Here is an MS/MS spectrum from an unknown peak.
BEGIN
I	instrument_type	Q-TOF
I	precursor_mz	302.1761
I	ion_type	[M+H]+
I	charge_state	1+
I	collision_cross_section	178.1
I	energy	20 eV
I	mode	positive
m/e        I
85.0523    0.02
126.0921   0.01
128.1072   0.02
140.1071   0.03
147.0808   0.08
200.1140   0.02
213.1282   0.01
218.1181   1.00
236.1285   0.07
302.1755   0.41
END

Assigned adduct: [M+H]+. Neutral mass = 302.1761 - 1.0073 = 301.1688 Da.
Exam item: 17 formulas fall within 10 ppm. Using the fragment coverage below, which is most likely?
C9H25FN5O3P +3.1 ppm, 95%
C18H23NO3 +3.4 ppm, 98%
C8H21F2N7O3 +4.7 ppm, 95%
C12H24N5O2P +6.8 ppm, 93%
C11H20FN7O2 +8.5 ppm, 91%
Best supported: C18H23NO3, mass error +3.4 ppm, RDBE 8.
Candidate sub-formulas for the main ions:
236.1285 C13H18NO3+, loss of C5H6
218.1181 C13H16NO2+, loss of C5H8O
147.0808 C10H11O+, loss of C8H13NO2
140.1071 C8H14NO+, loss of C10H10O2
Fragment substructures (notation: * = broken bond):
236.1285 *OCCN(*)C(=O)COc1ccc2c(c1)CCC2
218.1181 *CCN(*)C(=O)COc1ccc2c(c1)CCC2
147.0808 *COc1ccc2c(c1)CCC2
The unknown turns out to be 2-(2,3-dihydro-1H-inden-5-yloxy)-1-{8-oxa-5-azaspiro[3.5]nonan-5-yl}ethan-1-one; its formula is C18H23NO3 and its SMILES is O=C(COc1ccc2c(c1)CCC2)N1CCOCC12CCC2.
